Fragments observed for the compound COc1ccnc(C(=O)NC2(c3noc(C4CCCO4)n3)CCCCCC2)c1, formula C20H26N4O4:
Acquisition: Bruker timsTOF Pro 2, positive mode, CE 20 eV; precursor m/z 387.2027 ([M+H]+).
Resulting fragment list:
# Product m/z | Relative intensity
108.045 | 35
136.040 | 45
137.108 | 128
153.066 | 976
235.145 | 81
247.145 | 999
289.166 | 43
387.203 | 241
Collision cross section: 195.9
